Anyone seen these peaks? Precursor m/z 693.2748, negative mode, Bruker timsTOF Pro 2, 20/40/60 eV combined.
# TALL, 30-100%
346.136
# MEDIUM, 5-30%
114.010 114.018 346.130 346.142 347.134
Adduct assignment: [2M-H]-. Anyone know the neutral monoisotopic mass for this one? 347.1416. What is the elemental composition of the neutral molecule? C16H21N5O2S.
